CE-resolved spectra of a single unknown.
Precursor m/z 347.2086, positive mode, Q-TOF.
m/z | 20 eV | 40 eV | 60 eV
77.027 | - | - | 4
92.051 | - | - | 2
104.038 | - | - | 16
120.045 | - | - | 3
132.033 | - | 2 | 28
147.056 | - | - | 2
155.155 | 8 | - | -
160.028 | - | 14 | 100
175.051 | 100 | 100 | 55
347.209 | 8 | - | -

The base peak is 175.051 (C9H7N2O2+) when the collision energy is low and 160.028 (C8H4N2O2+) when it is high.
Adduct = [M+H]+
Fragments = 175.051 C9H7N2O2+, 160.028 C8H4N2O2+, 132.033 C7H4N2O+, 104.038 C6H4N2+
Formula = C18H26N4O3
Smiles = COc1cccn2ncc(C(=O)N3CCN(CC(C)(C)O)CC3C)c12
